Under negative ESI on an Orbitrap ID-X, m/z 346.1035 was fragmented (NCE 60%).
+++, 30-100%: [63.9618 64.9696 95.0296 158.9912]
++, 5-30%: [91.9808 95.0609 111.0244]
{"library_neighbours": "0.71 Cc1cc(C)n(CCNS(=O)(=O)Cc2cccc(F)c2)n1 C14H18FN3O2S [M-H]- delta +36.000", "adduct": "[M-H]-", "candidate_formulas": "C25H14FN (-0.7 ppm), C11H26ClN3O3S2 (+1.1 ppm), C17H18FN3O2S (+1.2 ppm), C11H21Cl2F2N5O (+4.8 ppm), C12H18F5N3OS (+4.9 ppm); 36 CHNOPSFCl formulas within 5 ppm", "formula": "C17H18FN3O2S", "fragments": "95.0296 C6H4F-; 91.9808 CH2NO2S-; 64.9696 HO2S-; 63.9618 O2S-"}
